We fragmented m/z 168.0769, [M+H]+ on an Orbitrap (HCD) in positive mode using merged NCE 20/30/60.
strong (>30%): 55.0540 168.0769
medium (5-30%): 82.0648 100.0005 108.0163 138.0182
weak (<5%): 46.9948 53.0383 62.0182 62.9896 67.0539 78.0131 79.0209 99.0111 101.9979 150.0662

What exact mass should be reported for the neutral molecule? 167.0695. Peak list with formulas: 55.0540 C4H7+; 53.0383 C4H5+. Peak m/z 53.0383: C4H5+. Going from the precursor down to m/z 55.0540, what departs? C3H3N3O2. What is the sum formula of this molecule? C7H9N3O2. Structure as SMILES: O=C(O)c1cn(CC2CC2)nn1.
